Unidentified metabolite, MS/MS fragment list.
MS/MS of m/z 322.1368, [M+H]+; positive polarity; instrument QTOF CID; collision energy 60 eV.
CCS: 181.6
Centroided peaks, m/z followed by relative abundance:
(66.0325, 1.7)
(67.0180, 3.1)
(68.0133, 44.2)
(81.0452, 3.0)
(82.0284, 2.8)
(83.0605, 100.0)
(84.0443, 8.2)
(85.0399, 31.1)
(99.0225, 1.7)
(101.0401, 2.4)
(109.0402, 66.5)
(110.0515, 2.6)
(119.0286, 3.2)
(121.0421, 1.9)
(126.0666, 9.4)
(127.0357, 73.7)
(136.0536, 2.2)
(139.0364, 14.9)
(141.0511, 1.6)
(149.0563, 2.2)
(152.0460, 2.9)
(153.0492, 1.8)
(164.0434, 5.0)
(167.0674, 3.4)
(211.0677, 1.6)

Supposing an [M+H]+ ion, M works out to 322.1368 - 1.0073 = 321.1295 Da.
41 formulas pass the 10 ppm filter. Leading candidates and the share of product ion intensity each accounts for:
C11H15N9O3 -0.8 ppm, 98%
C16H17F2N3O2 +2.0 ppm, 99%
C12H24N3O3PS +6.0 ppm, 99%
C9H14F3N9O +6.8 ppm, 99%
C15H19N3O5 -9.2 ppm, 98%
Fragment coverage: C16H17F2N3O2 equals C9H14F3N9O. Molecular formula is C16H17F2N3O2 (+2.0 ppm, RDBE 9).
Product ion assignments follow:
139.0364 C8H5F2+, loss of C8H13N3O2
127.0357 C7H5F2+, loss of C9H13N3O2
126.0666 C5H8N3O+, loss of C11H10F2O
109.0402 C5H5N2O+, loss of C11H13F2NO
83.0605 C4H7N2+, loss of C12H11F2NO2
ID: Cc1[nH]ncc1C(=O)NC1(c2ccc(F)cc2F)CCOCC1  FORMULA: C16H17F2N3O2
